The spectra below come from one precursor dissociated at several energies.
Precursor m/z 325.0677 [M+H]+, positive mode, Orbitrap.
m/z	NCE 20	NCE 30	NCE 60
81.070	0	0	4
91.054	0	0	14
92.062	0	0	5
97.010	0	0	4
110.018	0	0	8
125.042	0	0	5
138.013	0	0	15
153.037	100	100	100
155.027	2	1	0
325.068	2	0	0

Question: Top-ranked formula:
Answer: C14H16N2O3S2
Question: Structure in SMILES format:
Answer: CCc1sc(C(=O)NCc2nc(C)c(C(=O)O)s2)cc1C
